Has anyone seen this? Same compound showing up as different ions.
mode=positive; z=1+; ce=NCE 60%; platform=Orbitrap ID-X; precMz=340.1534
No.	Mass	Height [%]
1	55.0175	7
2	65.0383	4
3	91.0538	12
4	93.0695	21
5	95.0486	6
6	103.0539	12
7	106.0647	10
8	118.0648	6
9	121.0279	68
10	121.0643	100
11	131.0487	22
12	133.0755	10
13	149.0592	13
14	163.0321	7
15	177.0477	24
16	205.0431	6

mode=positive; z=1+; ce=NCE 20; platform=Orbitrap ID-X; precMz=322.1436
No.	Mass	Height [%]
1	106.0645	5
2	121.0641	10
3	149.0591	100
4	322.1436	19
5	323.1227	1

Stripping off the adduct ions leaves 339.1461 from 340.1534 as [M+H]+, 339.1469 from 322.1436 as [M+H-H2O]+.
Formula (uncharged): C20H21NO4. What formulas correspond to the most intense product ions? from the [M+H-H2O]+ precursor, 149.0591 C9H9O2+, 121.0641 C8H9O+, 106.0645 C7H8N+. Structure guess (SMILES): CCOc1ccccc1C(=O)NCC(C)(O)c1cc2ccccc2o1.
